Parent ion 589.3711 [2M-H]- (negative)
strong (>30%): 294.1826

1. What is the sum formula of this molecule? C15H25N3O3
2. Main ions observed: 294.1826 C15H24N3O3-
3. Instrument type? Bruker timsTOF Pro 2
4. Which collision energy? 20 eV
5. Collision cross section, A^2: 240.9
